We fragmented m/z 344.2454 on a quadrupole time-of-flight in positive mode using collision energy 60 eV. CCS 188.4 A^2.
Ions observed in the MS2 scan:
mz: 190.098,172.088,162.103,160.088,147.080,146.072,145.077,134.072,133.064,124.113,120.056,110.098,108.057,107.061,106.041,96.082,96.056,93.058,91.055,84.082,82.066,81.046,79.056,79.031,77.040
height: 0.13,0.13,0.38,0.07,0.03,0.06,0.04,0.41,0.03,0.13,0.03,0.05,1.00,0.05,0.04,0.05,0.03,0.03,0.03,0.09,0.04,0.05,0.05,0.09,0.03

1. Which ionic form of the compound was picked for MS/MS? [M+H]+
2. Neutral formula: C19H29N5O
3. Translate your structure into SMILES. CN1CCCC1C1CCCN1C(=O)C1CCN(c2cnccn2)CC1
4. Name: 1-methyl-1'-[1-(pyrazin-2-yl)piperidine-4-carbonyl]-2,2'-bipyrrolidine
